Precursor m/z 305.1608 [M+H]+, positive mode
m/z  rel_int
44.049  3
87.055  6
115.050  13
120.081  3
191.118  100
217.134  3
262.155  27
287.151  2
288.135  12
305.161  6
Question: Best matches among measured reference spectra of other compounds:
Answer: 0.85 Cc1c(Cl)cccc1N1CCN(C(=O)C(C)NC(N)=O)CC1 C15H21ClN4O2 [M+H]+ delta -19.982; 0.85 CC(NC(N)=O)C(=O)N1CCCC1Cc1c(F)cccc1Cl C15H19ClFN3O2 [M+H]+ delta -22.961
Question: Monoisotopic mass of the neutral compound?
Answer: 304.1535
Question: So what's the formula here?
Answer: C15H20N4O3
Question: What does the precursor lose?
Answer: CHNO (isocyanic acid) to 262.155
Question: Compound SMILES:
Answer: Cc1ccc(N2CCC(NC(=O)C(C)NC(N)=O)C2=O)cc1
Question: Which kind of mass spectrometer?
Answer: Orbitrap ID-X
Question: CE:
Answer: 15% (normalized)
